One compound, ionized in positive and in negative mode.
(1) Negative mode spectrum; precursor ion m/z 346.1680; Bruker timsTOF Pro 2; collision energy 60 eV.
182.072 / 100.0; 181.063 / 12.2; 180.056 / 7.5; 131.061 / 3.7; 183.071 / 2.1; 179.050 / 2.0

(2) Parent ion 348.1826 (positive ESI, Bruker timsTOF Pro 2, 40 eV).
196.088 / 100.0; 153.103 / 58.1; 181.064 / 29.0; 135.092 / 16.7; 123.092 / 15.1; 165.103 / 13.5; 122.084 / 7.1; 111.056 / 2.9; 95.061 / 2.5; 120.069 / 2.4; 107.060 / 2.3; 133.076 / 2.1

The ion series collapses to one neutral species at 347.1753 from 346.1680 as [M-H]-, 347.1753 from 348.1826 as [M+H]+.
FORMULA	C20H21N5O
FRAGMENTS	from the [M+H]+ precursor, 196.088 C12H10N3+, 165.103 C9H13N2O+, 153.103 C8H13N2O+, 135.092 C8H11N2+, 123.092 C7H11N2+
SMILES	Cc1ccc2ncc(C#N)c(NCC3CCOC3c3nccn3C)c2c1
